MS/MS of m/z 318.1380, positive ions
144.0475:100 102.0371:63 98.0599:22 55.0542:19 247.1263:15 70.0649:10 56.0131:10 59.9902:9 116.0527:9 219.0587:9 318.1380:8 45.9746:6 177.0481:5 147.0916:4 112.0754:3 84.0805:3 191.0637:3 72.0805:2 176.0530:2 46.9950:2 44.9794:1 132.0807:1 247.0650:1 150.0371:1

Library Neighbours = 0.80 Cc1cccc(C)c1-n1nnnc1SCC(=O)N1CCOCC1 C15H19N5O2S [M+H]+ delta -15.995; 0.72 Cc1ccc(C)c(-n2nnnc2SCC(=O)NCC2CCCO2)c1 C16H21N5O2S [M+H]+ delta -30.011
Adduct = [M+H]+
Formula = C15H19N5OS
Fragments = 144.0475 C6H10NOS+, 102.0371 C4H8NS+, 98.0599 C5H8NO+
Groups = amide, thioether, benzene ring, pyrrolidine
Smiles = Cc1ccc(-n2nnnc2SCC(=O)N2CCCC2)cc1C
Name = 2-[1-(3,4-dimethylphenyl)tetrazol-5-yl]sulfanyl-1-pyrrolidin-1-ylethanone
Instrument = Orbitrap ID-X, MSn scans merged into one pseudo-MS2
Collision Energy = merged NCE 15/20/30/40/60
